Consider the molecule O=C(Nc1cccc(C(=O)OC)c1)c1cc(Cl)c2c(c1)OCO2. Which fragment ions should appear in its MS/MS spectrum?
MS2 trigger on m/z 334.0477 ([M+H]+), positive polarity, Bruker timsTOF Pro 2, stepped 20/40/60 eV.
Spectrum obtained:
**HIGH [> 30 %]** 98.9997,154.9901,182.9849,302.0219
**MID [5–30 %]** 72.9839,216.0219,334.0477
**LOW [≤ 5 %]** 120.0447,135.0444,150.0555,178.0501,188.0261,221.0467,239.0586,244.0170,256.0153
